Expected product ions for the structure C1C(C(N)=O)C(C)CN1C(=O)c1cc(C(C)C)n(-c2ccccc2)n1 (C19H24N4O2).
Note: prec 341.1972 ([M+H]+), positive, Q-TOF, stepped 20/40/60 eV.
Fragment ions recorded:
m/z  norm. int.  Annotation
116.0507  0.06
143.0626  0.07  C9H7N2+
155.0612  0.03  C10H7N2+
169.0770  0.03  C11H9N2+
213.1035  1.00  C13H13N2O+
231.1135  0.02  C13H15N2O2+
341.1980  0.46  C19H25N4O2+
